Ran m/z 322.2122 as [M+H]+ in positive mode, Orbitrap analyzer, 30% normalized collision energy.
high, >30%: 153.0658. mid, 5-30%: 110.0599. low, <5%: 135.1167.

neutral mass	321.2052
formula	C17H27N3O3
fragments	153.0658 C7H9N2O2+, 135.1167 C10H15+, 110.0599 C6H8NO+
smiles	CCn1cc(CNC(=O)CCCC2CCCCC2)c(=O)[nH]c1=O
